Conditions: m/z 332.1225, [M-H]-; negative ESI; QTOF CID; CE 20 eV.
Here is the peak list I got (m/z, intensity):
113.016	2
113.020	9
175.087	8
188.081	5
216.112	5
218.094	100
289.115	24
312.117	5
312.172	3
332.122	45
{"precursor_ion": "C17H16F2N3O2-", "fragments": "312.117 C17H15FN3O2-, 289.115 C16H15F2N2O-, 218.094 C11H12N3O2-, 188.081 C10H10N3O-, 175.087 C10H11N2O-, 113.020 C6H3F2-", "neutral_losses": "FH (hydrogen fluoride) to 312.117; CHNO (isocyanic acid) to 289.115", "formula": "C17H17F2N3O2", "smiles": "CN(CC(N)=O)C(=O)c1cccc(NCc2cc(F)ccc2F)c1"}
